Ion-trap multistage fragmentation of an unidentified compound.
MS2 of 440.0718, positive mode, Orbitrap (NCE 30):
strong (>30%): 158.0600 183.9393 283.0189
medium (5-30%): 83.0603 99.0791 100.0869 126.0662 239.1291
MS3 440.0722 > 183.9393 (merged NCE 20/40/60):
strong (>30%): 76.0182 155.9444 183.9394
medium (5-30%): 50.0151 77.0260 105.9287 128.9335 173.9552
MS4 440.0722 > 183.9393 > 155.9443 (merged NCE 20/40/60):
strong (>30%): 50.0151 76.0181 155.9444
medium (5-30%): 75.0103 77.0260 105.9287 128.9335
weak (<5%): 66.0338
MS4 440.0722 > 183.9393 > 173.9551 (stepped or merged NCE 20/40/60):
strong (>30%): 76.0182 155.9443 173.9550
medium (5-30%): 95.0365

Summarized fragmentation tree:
C20H19BrN5O2+ -(C14H16N4O)-> C6H3BrNO+ -(CO)-> C5H3BrN+
1. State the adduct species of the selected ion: [M+H]+
2. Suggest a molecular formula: C20H18BrN5O2
3. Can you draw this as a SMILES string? c1(C(=O)N(C)CCc2noc(-c3cc4cc(C)ccc4[nH]3)n2)cncc(Br)c1
4. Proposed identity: 5-BROMO-N-METHYL-N-{2-[5-(5-METHYL-1H-INDOL-2-YL)-1,2,4-OXADIAZOL-3-YL]ETHYL}PYRIDINE-3-CARBOXAMIDE
